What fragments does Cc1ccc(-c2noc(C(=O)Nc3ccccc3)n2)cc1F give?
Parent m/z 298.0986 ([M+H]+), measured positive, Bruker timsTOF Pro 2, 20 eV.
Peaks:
[151.0671 / 100 [C8H8FN2+] | 120.0446 / 22 [C7H6NO+] | 177.0464 / 19 [C9H6FN2O+] | 92.0497 / 5 [C6H6N+] | 109.0452 / 3 [C7H6F+] | 77.0392 / 2]
Collision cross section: 249.4
